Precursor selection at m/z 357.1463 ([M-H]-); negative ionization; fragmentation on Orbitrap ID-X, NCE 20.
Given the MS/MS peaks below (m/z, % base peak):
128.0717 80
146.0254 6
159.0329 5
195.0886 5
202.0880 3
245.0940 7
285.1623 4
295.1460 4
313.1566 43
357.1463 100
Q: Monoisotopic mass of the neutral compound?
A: 358.1529
Q: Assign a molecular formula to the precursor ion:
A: C19H21N2O5-
Q: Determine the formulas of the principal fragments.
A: 313.1566 C18H21N2O3-, 295.1460 C18H19N2O2-, 285.1623 C17H21N2O2-, 245.0940 C13H13N2O3-, 202.0880 C12H12NO2-, 159.0329 C9H5NO2-, 146.0254 C8H4NO2-, 128.0717 C6H10NO2-
Q: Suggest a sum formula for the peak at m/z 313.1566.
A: C18H21N2O3-
Q: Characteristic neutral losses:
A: CO2 (carbon dioxide) to 313.1566
Q: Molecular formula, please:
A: C19H22N2O5
Q: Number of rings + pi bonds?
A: 10
Q: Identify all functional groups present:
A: carboxylic acid; amide; imide; benzene ring; pyrrolidine
Q: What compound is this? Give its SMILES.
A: CC(C)C(C(=O)N1CCC(C)(C(=O)O)C1)N1C(=O)c2ccccc2C1=O
